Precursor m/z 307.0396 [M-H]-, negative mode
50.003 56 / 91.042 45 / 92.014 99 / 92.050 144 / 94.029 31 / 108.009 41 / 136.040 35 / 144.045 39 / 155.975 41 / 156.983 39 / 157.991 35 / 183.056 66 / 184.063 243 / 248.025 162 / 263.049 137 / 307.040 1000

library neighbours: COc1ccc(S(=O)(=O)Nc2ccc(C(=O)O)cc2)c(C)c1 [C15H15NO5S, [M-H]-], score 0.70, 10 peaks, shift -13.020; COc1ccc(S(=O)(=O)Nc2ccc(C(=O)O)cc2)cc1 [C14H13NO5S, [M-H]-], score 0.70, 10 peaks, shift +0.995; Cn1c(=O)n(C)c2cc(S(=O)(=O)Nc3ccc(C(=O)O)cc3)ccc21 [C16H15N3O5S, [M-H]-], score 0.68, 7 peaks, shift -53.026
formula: C13H12N2O5S
precursor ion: C13H11N2O5S-
rdbe: 9
smiles: COc1ccc(S(=O)(=O)Nc2ccc(C(=O)O)cc2)cn1
instrument: Orbitrap ID-X
collision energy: stepped or merged NCE 20/45/60
